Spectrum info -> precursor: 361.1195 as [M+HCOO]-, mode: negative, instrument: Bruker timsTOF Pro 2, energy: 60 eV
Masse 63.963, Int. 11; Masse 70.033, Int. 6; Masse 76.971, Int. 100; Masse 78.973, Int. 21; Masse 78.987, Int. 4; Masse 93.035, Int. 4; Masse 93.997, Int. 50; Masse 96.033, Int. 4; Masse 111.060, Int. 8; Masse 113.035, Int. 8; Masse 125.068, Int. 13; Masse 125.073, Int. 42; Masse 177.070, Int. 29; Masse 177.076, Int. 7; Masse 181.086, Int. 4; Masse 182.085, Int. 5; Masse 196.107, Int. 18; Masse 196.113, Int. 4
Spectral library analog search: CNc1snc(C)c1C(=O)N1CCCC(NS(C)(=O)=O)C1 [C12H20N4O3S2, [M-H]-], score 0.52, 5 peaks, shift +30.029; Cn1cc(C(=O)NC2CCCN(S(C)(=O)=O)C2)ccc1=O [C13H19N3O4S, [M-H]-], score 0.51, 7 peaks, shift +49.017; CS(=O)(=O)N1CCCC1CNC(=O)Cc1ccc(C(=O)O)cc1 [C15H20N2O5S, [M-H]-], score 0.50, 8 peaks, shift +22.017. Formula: C12H20N4O4S. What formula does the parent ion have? C13H21N4O6S-. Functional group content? sulfonamide; urea; pyrrolidine. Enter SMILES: C1(CNC(=O)Nc2c(C)noc2C)CCCN1S(C)(=O)=O.
